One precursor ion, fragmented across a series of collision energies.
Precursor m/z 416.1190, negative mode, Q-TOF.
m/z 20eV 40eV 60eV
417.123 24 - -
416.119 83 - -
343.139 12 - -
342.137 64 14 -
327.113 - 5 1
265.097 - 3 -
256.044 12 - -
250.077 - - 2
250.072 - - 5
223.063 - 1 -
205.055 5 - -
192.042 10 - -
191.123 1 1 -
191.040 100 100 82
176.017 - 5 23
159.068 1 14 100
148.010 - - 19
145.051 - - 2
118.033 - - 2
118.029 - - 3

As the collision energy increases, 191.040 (C8H7N4S-) gives way to 159.068 (C8H7N4-) as the dominant ion.
- What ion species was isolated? [M-H]-
- Product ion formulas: 256.044 C14H10NO2S-, 191.040 C8H7N4S-, 159.068 C8H7N4-
- Deduce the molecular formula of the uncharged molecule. C22H19N5O2S
- Structure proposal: c1cc(-c2nnc(SCC(=O)Nc3ccc(Oc4ccccc4)cc3)n2C)ccn1
